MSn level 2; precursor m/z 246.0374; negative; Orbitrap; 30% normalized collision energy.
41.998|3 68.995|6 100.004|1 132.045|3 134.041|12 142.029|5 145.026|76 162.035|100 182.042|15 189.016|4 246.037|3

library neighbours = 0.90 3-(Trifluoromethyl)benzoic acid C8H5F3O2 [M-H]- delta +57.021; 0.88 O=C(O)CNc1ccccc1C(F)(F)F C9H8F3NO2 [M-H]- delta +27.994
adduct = [M-H]-
formula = C10H8F3NO3
diagnostic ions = 41.998 = cyanate
name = 2-{[2-(trifluoromethyl)phenyl]formamido}acetic acid
smiles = O=C(O)CNC(=O)c1ccccc1C(F)(F)F
